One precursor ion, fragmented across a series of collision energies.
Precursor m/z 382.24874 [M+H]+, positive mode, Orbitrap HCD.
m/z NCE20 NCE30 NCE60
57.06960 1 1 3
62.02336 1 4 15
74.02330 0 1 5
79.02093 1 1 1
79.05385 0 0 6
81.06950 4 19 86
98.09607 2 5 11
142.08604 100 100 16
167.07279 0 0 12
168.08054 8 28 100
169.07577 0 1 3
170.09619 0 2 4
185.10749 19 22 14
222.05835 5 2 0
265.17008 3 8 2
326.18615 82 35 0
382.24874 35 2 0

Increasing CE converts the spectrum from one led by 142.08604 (C7H12NO2+) to one led by 168.08054 (C12H10N+).
1. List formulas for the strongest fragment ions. 326.18615 C19H24N3O2+, 185.10749 C12H13N2+, 168.08054 C12H10N+, 167.07279 C12H9N+, 142.08604 C7H12NO2+, 98.09607 C6H12N+, 81.06950 C6H9+, 62.02336 CH4NO2+
2. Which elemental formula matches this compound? C23H31N3O2
3. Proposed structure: CC(C)(C)OC(=O)NC1CCC(NCc2cccc(-c3ccncc3)c2)CC1
